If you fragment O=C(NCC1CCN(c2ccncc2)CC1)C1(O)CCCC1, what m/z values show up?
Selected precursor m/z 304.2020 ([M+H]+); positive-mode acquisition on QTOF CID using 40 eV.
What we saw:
# S (> 30 %)
192.150 202.135 220.145 258.198 304.203
# M (5–30 %)
108.069 175.124 218.130 286.192
# W (≤ 5 %)
107.061 120.069 121.077 161.108 162.116 173.108
CCS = 179.6
